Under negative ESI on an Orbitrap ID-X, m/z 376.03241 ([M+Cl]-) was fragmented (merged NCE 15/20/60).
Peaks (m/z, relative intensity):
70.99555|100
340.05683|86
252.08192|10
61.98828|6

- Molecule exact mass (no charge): 341.0634
- Looking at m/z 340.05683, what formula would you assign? C17H11FN3O2S-
- Based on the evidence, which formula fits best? C17H12FN3O2S
- What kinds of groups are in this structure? amide, ketone, benzene ring, aryl fluoride
- Putative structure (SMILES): Cc1nnsc1C(=O)Nc1ccc(C(=O)c2ccc(F)cc2)cc1
